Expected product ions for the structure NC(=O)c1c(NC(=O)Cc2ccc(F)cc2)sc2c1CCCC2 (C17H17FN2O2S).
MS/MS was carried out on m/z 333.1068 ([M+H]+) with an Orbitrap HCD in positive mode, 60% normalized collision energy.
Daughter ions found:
> 30 %: 109.044 [C7H6F+]	180.048 [C9H10NOS+]
5–30 %: 125.041	152.053 [C8H10NS+]	163.021 [C9H7OS+]
≤ 5 %: 91.054 [C7H7+]	118.065 [C8H8N+]	135.026 [C8H7S+]
